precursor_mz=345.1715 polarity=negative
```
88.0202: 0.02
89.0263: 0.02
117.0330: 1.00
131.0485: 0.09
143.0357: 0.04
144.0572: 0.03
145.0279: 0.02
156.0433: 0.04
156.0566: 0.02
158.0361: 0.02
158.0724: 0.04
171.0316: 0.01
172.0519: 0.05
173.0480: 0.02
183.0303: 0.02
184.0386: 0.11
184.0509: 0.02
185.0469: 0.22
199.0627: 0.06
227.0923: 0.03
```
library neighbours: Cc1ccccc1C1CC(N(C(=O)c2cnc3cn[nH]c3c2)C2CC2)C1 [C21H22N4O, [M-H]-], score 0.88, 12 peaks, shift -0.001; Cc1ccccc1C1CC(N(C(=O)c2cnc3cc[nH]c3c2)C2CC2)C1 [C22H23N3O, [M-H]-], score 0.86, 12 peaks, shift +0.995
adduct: [M-H]-
candidate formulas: C11H28F2N6S2 (+0.8 ppm), C17H27FO6 (-1.1 ppm), C21H22N4O (-1.7 ppm), C10H24F2N6O5 (+3.3 ppm), C18H31FOS2 (-3.6 ppm); 45 CHNOPSFCl formulas within 10 ppm
formula: C21H22N4O
fragments: 199.0627 C10H7N4O-, 185.0469 C9H5N4O-, 184.0386 C9H4N4O-, 172.0519 C9H6N3O-, 117.0330 C8H5O-
rdbe: 13
smiles: Cc1ccccc1C1CC(N(C(=O)c2cnc3[nH]ncc3c2)C2CC2)C1
name: N-cyclopropyl-N-[3-(2-methylphenyl)cyclobutyl]-1H-pyrazolo[3,4-b]pyridine-5-carboxamide
instrument: Bruker timsTOF Pro 2
collision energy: 60 eV
ccs: 197.0
